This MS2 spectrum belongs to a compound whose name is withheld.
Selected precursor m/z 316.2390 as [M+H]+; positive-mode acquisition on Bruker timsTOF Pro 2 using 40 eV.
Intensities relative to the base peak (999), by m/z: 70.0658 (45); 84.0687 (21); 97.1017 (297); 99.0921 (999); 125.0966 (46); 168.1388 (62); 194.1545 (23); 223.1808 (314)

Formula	C19H29N3O
Groups	amide, tertiary amine, pyridine, piperazine
Smiles	O=C(CC1CCCCC1)N1CCN(CCc2ccncc2)CC1
